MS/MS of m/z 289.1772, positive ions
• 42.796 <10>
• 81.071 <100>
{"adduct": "[M+NH4]+", "formula": "C13H21NO5", "fragments": "81.071 C6H9+", "groups": "carboxylic acid, amide", "smiles": "C1CCC(C)(NC(=O)C2COCCO2)C(C(=O)O)C1", "instrument": "Bruker timsTOF Pro 2", "collision_energy": "60 eV", "ccs": "238.9"}
